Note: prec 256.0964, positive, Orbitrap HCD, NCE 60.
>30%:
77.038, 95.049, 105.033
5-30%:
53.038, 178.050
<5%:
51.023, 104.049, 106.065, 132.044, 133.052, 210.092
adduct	[M+H]+
formula	C15H13NO3
smiles	O=C(c1ccccc1)c1ccc2n1CCC2C(=O)O
name	Ketorolac
